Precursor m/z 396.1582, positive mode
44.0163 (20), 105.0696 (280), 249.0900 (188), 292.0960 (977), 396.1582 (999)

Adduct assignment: [M+H]+. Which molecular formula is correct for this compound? C21H22ClN5O. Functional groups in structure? urea; benzene ring; aryl chloride. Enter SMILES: CC(NC(=O)N1CCn2c(Cc3ccccc3Cl)nnc2C1)c1ccccc1. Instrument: Orbitrap ID-X. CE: NCE 20.
